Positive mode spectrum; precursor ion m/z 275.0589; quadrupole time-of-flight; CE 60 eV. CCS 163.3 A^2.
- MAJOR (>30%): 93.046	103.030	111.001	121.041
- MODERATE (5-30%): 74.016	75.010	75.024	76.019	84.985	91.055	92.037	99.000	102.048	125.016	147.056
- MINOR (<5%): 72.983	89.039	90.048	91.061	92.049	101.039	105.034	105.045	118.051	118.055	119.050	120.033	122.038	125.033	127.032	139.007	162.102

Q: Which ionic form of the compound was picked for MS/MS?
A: [M+H]+
Q: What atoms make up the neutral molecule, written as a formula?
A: C14H11ClN2O2
Q: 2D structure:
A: N#Cc1cccn(CCOc2ccc(Cl)cc2)c1=O
